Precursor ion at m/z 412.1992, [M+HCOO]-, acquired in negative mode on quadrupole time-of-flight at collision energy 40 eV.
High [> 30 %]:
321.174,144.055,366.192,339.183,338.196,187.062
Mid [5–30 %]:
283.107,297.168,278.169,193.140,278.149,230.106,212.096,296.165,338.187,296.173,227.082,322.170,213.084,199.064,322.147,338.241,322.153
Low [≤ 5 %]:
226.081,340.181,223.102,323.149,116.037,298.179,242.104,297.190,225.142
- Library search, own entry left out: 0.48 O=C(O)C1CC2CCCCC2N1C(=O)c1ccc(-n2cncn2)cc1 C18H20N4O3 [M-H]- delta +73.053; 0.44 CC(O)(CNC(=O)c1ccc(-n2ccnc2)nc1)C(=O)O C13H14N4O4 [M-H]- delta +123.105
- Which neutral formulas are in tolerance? C20H25N5O2 (+0.5 ppm), C18H30N3O3P (-4.0 ppm), C13H30N5O5P (+6.9 ppm); 33 CHNOPSFCl formulas within 10 ppm
- Molecular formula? C20H25N5O2
- Fragmentation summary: 366.192 C20H24N5O2-; 339.183 C19H23N4O2-; 338.196 C19H24N5O-; 321.174 C19H21N4O-; 144.055 C8H6N3-
- Neutral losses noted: CH2O2 (formic acid from the adduct) to 366.192
- Key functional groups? amide; lactam; benzene ring; piperazine
- What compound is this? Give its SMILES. N1CCN(C(=O)c2ccc(-n3cnnc3)cc2)C(CC2CCCCC2)C1=O
